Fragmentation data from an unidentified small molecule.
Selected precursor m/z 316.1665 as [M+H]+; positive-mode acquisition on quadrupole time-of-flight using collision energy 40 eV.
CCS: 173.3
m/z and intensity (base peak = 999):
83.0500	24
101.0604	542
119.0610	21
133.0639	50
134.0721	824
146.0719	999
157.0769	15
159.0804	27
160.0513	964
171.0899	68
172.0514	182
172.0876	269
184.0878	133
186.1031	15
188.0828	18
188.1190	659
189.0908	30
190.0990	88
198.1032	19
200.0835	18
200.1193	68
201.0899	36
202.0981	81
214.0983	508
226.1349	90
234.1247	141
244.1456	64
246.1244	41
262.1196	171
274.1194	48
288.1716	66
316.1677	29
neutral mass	315.1583
precursor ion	C17H22N3O3+
fragments	160.0513 C8H6N3O+; 146.0719 C8H8N3+; 134.0721 C7H8N3+
formula	C17H21N3O3
rdbe	9
groups	amide; benzene ring; imidazole
smiles	CC1OCCOC1C(=O)Nc1nc2ccccc2n1CC1CC1
name	rac-(2R,3R)-N-[1-(cyclopropylmethyl)-1H-1,3-benzodiazol-2-yl]-3-methyl-1,4-dioxane-2-carboxamide
